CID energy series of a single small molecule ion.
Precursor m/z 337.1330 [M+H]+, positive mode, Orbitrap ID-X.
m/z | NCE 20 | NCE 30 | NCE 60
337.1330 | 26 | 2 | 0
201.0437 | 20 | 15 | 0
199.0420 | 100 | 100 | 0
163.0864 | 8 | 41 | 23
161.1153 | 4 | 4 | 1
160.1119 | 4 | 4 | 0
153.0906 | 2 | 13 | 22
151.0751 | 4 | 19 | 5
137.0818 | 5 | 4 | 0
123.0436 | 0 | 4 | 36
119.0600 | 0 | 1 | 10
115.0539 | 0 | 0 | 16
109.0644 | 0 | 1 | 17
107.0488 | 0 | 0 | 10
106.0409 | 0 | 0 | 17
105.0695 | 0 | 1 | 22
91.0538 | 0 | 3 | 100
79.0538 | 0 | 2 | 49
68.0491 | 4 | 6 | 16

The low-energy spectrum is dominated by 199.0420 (C9H11O3S+), the high-energy spectrum by 91.0538 (C7H7+).
Candidate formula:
C15H20N4O3S
Give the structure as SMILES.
CCOc1ccc(S(=O)(=O)N2CCC(n3nccn3)C2)cc1C
